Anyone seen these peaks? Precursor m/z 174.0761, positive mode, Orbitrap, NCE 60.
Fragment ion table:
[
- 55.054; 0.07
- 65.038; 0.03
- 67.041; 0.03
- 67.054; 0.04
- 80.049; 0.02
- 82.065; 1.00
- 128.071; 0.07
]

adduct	[M+H]+
formula	C7H11NO4
class	Carboxylic acids and derivatives / Amino acids, peptides, and analogues
smiles	NC1(C(=O)O)CCC(C(=O)O)C1
name	trans-ACPD
